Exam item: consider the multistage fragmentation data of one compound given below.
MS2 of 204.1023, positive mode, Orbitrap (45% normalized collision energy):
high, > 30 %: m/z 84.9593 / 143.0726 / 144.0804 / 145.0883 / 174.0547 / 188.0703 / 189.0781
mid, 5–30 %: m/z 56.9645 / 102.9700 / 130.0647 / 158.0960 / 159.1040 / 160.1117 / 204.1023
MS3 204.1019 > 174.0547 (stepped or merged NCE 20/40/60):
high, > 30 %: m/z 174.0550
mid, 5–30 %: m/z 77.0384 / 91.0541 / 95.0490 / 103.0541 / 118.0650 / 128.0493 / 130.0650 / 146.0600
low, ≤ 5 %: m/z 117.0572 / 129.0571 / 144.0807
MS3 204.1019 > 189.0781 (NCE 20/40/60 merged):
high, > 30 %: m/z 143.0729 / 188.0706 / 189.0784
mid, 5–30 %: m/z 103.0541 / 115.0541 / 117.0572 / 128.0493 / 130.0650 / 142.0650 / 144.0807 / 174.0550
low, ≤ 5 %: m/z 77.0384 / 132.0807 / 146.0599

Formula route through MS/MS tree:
C12H14NO2+ -(C2H6)-> C10H8NO2+
C12H14NO2+ -(CH3)-> C11H11NO2+
Adduct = [M+H]+
Formula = C12H13NO2
Smiles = CCc1cccc2c(CC(=O)O)c[nH]c12
